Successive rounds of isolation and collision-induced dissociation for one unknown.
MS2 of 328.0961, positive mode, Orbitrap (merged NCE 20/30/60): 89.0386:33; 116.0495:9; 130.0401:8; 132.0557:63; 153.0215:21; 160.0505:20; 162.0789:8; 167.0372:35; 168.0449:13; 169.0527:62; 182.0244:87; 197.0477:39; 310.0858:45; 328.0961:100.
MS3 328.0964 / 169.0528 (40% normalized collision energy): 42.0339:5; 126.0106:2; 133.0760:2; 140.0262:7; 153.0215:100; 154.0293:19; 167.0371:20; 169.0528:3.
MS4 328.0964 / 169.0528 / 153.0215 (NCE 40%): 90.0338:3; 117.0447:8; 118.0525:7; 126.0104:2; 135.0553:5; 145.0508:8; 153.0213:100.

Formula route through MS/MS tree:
C16H15ClN5O+, minus C8H5N3O gives C8H10ClN2+, minus CH4 gives C7H6ClN2+
1. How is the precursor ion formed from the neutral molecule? [M+H]+
2. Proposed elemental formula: C16H14ClN5O
3. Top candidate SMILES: CN(C)c1c(Cl)cccc1NC(=O)c1nnc2ccccc2n1
